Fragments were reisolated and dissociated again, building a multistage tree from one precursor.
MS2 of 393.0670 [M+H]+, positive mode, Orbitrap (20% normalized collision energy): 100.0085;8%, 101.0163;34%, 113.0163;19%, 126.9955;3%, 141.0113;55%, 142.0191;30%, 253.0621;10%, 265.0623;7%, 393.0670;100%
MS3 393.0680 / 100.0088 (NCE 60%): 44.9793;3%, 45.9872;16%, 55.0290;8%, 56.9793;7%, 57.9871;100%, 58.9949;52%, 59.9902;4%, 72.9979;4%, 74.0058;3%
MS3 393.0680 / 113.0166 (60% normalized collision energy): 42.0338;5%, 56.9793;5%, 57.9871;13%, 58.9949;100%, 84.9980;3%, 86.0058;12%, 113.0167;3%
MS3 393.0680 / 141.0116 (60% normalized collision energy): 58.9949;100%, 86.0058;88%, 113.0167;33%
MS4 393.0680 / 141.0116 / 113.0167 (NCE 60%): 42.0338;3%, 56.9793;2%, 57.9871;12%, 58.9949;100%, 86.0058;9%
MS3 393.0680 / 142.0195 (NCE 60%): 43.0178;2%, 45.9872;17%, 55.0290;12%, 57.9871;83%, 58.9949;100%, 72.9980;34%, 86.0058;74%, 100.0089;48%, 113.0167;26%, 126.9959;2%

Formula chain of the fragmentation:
C18H18ClN2O4S+, minus C15H14ClO4 gives C3H4N2S+
C18H18ClN2O4S+, minus C14H13ClO4 gives C4H5N2S+
C18H18ClN2O4S+, minus C13H13ClO3 gives C5H5N2OS+, minus CO gives C4H5N2S+
C18H18ClN2O4S+, minus C13H12ClO3 gives C5H6N2OS+
formula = C18H17ClN2O4S
smiles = CCCCc1cc(=O)oc2cc(OCC(=O)Nc3nccs3)c(Cl)cc12
